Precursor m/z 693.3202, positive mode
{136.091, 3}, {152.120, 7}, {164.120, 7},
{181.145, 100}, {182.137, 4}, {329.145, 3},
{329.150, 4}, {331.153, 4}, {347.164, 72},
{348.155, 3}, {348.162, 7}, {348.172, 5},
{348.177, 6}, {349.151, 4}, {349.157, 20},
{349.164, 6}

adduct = [2M+H]+
formula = C18H23ClN4O
fragments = 181.145 C9H17N4+
smiles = c1(C2CCCN(C(=O)CCc3cccc(Cl)c3)C2)nncn1CC
name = 3-(3-chlorophenyl)-1-[3-(4-ethyl-4H-1,2,4-triazol-3-yl)piperidin-1-yl]propan-1-one
instrument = Bruker timsTOF Pro 2
collision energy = 60 eV
ccs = 251.0
